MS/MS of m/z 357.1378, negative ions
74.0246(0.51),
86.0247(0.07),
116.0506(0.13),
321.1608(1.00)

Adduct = [M+Cl]-
Formula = C20H22N2O2
Fragments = 321.1608 C20H21N2O2-, 116.0506 C8H6N-, 74.0246 C2H4NO2-
Diagnostic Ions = 74.0246 = glycinate
Groups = carboxylic acid; secondary amine; benzene ring; indole
Name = N-(2-phenylpropyl)tryptophan
Smiles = CC(CNC(Cc1c[nH]c2ccccc12)C(=O)O)c1ccccc1
Instrument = Orbitrap ID-X
Collision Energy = NCE 15/20/60 merged
